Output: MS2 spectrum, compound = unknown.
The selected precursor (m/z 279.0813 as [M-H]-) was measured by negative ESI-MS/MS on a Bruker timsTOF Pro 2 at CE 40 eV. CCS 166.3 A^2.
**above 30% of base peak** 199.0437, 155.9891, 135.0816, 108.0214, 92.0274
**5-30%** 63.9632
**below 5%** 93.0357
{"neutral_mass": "280.0882", "precursor_ion": "C13H15N2O3S-", "formula": "C13H16N2O3S", "smiles": "C(C)(C)Oc1ccc(S(=O)(=O)NC2(C#N)CC2)cc1"}
